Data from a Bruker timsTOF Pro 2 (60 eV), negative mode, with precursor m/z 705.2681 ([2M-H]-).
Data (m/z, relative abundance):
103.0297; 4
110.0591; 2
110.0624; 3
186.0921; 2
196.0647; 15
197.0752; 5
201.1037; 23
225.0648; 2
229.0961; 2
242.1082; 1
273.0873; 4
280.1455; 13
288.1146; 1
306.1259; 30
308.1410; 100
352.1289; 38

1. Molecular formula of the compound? C19H19N3O4
2. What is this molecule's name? 1-[3-(pyridine-2-amido)benzoyl]piperidine-2-carboxylic acid
3. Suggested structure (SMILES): O=C(Nc1cccc(C(=O)N2CCCCC2C(=O)O)c1)c1ccccn1
